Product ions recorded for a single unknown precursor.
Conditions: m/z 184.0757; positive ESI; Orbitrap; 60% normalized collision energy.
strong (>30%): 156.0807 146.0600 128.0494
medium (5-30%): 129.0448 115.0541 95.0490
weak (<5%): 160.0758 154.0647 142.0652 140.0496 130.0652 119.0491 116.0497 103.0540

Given [M+H-H2O]+, one obtains M = 184.0757 + 17.0033 = 201.0790 Da.
Accurate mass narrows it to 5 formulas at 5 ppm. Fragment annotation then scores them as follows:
C12H11NO2 0.0 ppm, 97%
C4H13ClFN5O -1.4 ppm, 1%
Assigning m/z 156.0807 as C11H10N+ works for C12H11NO2; the same peak has no subformula in C4H13ClFN5O.
Fragments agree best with C12H11NO2, which has 8 rings plus double bonds and a 0.0 ppm error.
Proposed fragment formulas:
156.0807 C11H10N+, loss of carbon monoxide (CO)
154.0647 C11H8N+, loss of formaldehyde (CH2O)
142.0652 C10H8N+, loss of C2H2O
140.0496 C10H6N+, loss of C2H4O
130.0652 C9H8N+, loss of C3H2O
128.0494 C9H6N+, loss of C3H4O
Annotation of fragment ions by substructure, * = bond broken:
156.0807 *CCc1ccc2ccccc2n1
154.0647 *CCc1ccc2ccccc2n1
142.0652 *Cc1ccc2ccccc2n1
140.0496 *Cc1ccc2ccccc2n1
Pretty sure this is 2-quinolinepropanoic acid, C12H11NO2, SMILES O=C(O)CCc1ccc2ccccc2n1.
